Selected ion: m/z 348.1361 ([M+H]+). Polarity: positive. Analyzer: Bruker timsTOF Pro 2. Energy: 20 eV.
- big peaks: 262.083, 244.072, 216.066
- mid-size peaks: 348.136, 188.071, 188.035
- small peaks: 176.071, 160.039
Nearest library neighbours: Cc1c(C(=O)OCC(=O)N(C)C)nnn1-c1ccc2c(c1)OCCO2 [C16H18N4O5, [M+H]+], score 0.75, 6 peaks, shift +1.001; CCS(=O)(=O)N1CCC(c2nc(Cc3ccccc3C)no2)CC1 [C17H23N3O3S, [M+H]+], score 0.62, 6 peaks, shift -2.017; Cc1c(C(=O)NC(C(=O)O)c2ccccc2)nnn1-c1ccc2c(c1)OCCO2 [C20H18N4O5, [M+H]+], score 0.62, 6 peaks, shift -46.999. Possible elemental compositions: C17H18FN3O4 (+2.0 ppm), C13H17N9OS (+3.3 ppm), C12H18F5N3O3 (+5.7 ppm); 74 CHNOPSFCl formulas within 10 ppm. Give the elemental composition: C17H18FN3O4. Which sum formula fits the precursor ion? C17H19FN3O4+. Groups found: ester, benzene ring. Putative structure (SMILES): Cc1c(C(=O)OCC2CC(F)C2)nnn1-c1ccc2c(c1)OCCO2. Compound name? (3-fluorocyclobutyl)methyl 1-(2,3-dihydro-1,4-benzodioxin-6-yl)-5-methyl-1H-1,2,3-triazole-4-carboxylate.
